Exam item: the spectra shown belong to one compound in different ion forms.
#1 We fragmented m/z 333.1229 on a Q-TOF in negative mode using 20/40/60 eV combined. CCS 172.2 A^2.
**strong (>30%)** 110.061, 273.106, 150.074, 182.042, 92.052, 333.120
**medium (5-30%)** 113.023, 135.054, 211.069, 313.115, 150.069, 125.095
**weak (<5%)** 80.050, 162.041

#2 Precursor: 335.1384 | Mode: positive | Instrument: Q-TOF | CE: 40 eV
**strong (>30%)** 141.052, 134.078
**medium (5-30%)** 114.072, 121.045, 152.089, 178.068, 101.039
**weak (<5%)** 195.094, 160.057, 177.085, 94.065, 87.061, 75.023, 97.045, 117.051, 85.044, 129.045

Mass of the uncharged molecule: 334.1302 from 333.1229 as [M-H]-; 334.1311 from 335.1384 as [M+H]+.
1. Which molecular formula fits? C15H18F4N2O2
2. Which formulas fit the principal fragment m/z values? from the [M-H]- precursor, 313.115 C15H16F3N2O2-, 211.069 C10H9F2N2O-, 150.074 C6H10F2NO-, 110.061 C6H8NO-, 80.050 C5H6N-
3. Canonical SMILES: CC(NC(=O)N1CCC(O)(C(F)F)CC1)c1ccc(F)cc1F
